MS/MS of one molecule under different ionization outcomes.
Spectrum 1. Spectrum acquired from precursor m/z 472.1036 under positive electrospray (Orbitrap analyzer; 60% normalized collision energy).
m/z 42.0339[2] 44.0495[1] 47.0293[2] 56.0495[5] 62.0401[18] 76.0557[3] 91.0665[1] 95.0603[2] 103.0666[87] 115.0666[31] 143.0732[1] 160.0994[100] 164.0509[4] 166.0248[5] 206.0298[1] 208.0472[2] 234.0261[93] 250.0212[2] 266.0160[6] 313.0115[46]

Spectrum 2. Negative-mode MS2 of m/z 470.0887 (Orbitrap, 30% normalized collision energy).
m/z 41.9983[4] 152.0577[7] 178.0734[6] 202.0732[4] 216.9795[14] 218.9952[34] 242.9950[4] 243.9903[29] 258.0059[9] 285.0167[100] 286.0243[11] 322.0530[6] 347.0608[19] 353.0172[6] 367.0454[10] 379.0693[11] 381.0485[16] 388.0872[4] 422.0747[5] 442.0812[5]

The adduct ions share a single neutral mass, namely 471.0963 from 472.1036 as [M+H]+, 471.0960 from 470.0887 as [M-H]-.
1. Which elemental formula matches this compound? C17H19F2N7O3S2
2. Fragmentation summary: from the [M-H]- precursor, 258.0059 C10H9FNO2S2-; 152.0577 C5H6N5O-; 41.9983 CNO-
3. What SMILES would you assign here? Cc1nc(NC(=O)NCCc2nnn(CCF)n2)sc1-c1ccc(S(C)(=O)=O)c(F)c1
4. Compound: NVP-QAV-572
